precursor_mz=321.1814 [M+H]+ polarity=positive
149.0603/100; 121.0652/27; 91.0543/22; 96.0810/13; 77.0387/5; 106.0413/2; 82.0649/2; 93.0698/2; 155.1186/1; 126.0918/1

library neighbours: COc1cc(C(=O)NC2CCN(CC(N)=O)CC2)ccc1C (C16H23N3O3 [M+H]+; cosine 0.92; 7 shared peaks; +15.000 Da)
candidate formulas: C17H24N2O4 (+1.6 ppm), C20H23F3 (-3.3 ppm), C15H29FN2S2 (-4.7 ppm); 27 CHNOPSFCl formulas within 10 ppm
formula: C17H24N2O4
precursor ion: C17H25N2O4+
fragments: 149.0603 C9H9O2+; 121.0652 C8H9O+; 96.0810 C6H10N+; 91.0543 C7H7+; 77.0387 C6H5+
diagnostic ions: 77.0387 = phenyl
smiles: CNC(=O)CC1(O)CCCN(C(=O)c2ccc(C)c(OC)c2)C1
instrument: Bruker timsTOF Pro 2
collision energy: 40 eV
ccs: 177.3
